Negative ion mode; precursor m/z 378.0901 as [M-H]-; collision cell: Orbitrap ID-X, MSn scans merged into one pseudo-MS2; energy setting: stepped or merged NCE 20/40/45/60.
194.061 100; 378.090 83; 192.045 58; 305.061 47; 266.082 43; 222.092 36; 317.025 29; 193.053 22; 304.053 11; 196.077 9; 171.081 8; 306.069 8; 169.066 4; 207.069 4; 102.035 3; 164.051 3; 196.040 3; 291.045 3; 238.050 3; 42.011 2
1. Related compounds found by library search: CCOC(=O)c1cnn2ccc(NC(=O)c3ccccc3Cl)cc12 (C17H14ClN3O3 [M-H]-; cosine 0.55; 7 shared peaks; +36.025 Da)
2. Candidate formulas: C22H18ClNO3 (-0.4 ppm), C11H16F2N7O4P (+1.1 ppm), C11H23ClFN3O6S (-1.7 ppm), C13H27Cl2NO5S (-3.5 ppm); 70 CHNOPSFCl formulas within 5 ppm
3. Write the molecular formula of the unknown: C22H18ClNO3
4. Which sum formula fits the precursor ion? C22H17ClNO3-
5. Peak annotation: 266.082 C16H12NO3-; 194.061 C13H8NO-; 192.045 C13H6NO-
6. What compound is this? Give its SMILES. CCOC(=O)C1=C(C)NC2=C(C(=O)c3ccccc32)C1c1cccc(Cl)c1
